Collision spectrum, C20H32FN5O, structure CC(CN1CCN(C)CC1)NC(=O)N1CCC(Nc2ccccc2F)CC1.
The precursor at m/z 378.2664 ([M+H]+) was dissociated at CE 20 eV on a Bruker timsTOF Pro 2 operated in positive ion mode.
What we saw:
378.266 / 470 = C20H33FN5O+
278.167 / 85 = C15H21FN3O+
195.130 / 38 = C11H16FN2+
184.145 / 999 = C9H18N3O+
Collision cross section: 198.7
